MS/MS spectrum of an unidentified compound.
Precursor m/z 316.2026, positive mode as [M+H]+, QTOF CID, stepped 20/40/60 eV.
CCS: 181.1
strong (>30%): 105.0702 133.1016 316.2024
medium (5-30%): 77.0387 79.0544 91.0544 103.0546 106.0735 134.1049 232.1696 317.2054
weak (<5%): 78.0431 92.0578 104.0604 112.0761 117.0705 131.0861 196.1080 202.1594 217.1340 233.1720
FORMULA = C18H25N3O2
SMILES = CCc1ccc(CCN2CC(C)OC(c3nnc(C)o3)C2)cc1
